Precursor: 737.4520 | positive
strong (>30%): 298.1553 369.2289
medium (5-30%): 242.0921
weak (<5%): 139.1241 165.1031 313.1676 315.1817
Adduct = [2M+H]+
Formula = C21H28N4O2
Groups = amide; benzene ring; pyrazole
Smiles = CCC(C)n1ncc(C(=O)Nc2cc(C(=O)NCC3CC3)ccc2C)c1C
Instrument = Bruker timsTOF Pro 2
Collision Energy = 20/40/60 eV combined
Ccs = 282.8
